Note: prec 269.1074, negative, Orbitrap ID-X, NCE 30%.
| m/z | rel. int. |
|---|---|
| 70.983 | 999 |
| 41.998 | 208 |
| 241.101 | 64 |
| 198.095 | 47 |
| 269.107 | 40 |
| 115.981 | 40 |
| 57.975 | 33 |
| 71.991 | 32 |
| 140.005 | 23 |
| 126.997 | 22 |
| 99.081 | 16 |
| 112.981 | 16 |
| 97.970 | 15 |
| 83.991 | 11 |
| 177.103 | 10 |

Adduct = [M-H]-
Precursor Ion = C11H17N4O2S-
Diagnostic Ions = 41.998 = cyanate
Formula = C11H18N4O2S
Groups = urea, morpholine
Smiles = CC(C)CC1COCCN1C(=O)Nc1cnns1
Name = 3-(2-methylpropyl)-N-(1,2,3-thiadiazol-5-yl)morpholine-4-carboxamide
